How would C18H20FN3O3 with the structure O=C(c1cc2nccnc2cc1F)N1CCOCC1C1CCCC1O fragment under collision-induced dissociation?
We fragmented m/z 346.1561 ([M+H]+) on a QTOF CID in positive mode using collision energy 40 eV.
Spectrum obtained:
147.036 65 C8H4FN2+
175.031 999 C9H4FN2O+
218.073 73 C11H9FN3O+
CCS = 177.2
